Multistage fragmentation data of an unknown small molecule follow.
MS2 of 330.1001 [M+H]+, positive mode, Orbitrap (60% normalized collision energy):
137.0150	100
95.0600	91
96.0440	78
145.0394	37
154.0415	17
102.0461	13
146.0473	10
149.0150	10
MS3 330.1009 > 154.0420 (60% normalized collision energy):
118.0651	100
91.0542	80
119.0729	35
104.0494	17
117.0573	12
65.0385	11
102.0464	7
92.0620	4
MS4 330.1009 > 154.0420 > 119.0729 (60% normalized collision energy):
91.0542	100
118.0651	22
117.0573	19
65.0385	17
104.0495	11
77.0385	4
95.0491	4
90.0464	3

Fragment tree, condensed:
C17H17ClN3O2+ -(C9H8N2O2)-> C8H9ClN+ -(Cl)-> C8H9N+
Q: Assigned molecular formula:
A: C17H16ClN3O2
Q: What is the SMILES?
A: O=c1cc(NCC(OC)c2ccccc2Cl)nc2ccccn12
